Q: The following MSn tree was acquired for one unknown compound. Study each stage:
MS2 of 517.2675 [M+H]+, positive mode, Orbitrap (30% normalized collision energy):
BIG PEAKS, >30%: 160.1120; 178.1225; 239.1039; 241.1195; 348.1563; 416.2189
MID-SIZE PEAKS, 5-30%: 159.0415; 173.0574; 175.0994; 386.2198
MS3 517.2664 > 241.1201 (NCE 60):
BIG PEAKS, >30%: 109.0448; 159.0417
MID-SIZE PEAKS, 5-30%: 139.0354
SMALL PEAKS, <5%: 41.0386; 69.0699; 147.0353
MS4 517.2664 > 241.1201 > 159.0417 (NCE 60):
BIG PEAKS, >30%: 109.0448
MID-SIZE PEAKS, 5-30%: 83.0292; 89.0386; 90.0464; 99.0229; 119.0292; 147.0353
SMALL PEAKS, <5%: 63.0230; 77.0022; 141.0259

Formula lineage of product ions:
C29H36F3N2O3+ -(C15H20N2O3)-> C14H16F3+ -(C6H10)-> C8H6F3+
FORMULA: C29H35F3N2O3
CLASS: Benzene and substituted derivatives / Trifluoromethylbenzenes
SMILES: c1(C(F)(F)F)cc(CON=C(C)c2ccc(CN3CC(C(=O)O)C3)c(CC)c2)ccc1C1CCCCC1
NAME: Siponimod
